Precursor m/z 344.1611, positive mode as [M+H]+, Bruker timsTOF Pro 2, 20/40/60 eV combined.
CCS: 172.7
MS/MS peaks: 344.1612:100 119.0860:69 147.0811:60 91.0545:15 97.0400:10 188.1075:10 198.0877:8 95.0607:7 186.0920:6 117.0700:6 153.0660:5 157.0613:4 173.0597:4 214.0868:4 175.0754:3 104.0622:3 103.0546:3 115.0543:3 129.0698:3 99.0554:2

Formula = C18H21N3O4
Smiles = Cc1noc(COC2CN(C(=O)C3Cc4cc(C)c(C)cc4O3)C2)n1
